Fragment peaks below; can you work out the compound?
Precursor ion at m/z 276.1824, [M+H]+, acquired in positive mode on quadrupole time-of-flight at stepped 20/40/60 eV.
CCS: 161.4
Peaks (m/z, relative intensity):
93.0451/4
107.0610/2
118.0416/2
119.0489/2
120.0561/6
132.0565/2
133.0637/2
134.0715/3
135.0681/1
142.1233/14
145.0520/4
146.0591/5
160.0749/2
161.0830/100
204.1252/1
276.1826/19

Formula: C14H21N5O
Name: 3-{[2-(2,2-dimethylmorpholin-4-yl)ethyl](methyl)amino}pyrazine-2-carbonitrile
Smiles: CN(CCN1CCOC(C)(C)C1)c1nccnc1C#N
